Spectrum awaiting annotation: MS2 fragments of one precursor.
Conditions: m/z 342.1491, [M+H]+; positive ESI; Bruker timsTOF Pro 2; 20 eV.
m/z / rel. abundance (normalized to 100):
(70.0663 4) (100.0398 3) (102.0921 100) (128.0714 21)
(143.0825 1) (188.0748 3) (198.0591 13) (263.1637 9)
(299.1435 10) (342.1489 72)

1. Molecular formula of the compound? C15H23N3O4S
2. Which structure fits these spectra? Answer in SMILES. COC1CCN(C(=O)NCc2cccc(N(C)S(C)(=O)=O)c2)C1
3. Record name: (3S)-3-methoxy-N-{[3-(N-methylmethanesulfonamido)phenyl]methyl}pyrrolidine-1-carboxamide
